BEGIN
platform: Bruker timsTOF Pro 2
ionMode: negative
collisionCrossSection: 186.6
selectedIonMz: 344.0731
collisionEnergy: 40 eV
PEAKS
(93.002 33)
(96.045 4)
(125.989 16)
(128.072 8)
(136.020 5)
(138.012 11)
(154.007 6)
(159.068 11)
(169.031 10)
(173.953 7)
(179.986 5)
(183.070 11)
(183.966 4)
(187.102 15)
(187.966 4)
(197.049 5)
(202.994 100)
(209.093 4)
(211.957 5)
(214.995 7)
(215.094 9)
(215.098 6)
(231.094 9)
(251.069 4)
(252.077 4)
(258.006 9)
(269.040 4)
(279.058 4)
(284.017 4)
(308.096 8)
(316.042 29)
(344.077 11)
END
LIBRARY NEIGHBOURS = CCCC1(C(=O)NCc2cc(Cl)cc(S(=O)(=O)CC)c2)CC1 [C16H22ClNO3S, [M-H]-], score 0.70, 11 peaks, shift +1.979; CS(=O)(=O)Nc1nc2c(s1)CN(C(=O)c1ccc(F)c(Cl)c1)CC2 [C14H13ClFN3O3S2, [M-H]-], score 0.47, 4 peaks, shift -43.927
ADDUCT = [M-H]-
CANDIDATE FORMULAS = C15H20ClNO4S (+0.6 ppm), C18H13F2NO4 (-2.6 ppm), C10H15ClF3N5O3 (-3.4 ppm), C13H17ClFN5OS (-6.6 ppm), C17H8FN7O (+8.5 ppm); 92 CHNOPSFCl formulas within 10 ppm
FORMULA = C15H20ClNO4S
PRECURSOR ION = C15H19ClNO4S-
NEUTRAL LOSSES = C2H4 (ethylene) to 316.042
SMILES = C1CCC1(OC)C(=O)NCc1cc(Cl)cc(S(=O)(=O)CC)c1
